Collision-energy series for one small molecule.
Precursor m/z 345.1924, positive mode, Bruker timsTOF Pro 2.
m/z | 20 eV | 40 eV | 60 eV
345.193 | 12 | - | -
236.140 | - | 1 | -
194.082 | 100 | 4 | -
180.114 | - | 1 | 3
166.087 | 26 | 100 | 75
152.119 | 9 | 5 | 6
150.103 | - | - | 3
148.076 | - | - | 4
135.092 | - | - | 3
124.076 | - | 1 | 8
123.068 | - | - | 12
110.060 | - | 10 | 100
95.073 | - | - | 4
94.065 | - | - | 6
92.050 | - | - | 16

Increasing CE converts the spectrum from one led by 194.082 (C10H12NO3+) to one led by 110.060 (C6H8NO+).
Question: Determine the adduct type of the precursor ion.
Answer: [M+H]+
Question: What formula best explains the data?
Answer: C18H24N4O3
Question: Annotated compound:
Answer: 1-{2-hydroxy-3-[4-(1H-imidazol-4-yl)piperidin-1-yl]-2-methyl-3-oxopropyl}-4-methyl-1,2-dihydropyridin-2-one
Question: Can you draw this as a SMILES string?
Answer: C1(c2c[nH]cn2)CCN(C(=O)C(C)(O)Cn2ccc(C)cc2=O)CC1
